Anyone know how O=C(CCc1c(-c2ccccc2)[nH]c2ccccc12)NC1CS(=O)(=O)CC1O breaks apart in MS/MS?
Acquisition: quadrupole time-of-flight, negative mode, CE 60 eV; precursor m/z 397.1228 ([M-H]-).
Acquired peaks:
abundant [above 30% of base peak]: m/z 63.9631	78.9863
less abundant [5-30%]: m/z 94.0293	192.0803	218.0974
low abundance [below 5%]: m/z 70.0291	94.0327
Collision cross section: 188.1
